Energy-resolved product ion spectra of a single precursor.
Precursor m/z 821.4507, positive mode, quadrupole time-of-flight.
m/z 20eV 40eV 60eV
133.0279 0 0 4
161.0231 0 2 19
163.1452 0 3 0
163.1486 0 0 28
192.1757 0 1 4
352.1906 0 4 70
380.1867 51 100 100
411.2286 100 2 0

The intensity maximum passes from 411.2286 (C24H31N2O4+) at low energy to 380.1867 (C23H26NO4+) at high energy.
adduct: [2M+H]+
fragments: 411.2286 C24H31N2O4+, 380.1867 C23H26NO4+, 352.1906 C22H26NO3+, 163.1486 C12H19+, 161.0231 C9H5O3+
formula: C24H30N2O4
smiles: CNC(=O)CN(CC12CC3CC(CC(C)(C3)C1)C2)C(=O)c1cccc2c1OC(=O)C2
